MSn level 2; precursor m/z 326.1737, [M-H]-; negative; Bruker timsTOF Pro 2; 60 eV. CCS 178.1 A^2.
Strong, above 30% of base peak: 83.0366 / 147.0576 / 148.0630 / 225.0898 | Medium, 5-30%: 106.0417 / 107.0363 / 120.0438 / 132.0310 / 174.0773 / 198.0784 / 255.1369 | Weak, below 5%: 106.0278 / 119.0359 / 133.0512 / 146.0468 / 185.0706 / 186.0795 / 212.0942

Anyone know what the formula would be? C16H21N7O. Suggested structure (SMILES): C1(Nc2cc(C)nc3ncnn23)CCC(Cc2nnc(CC)o2)C1.
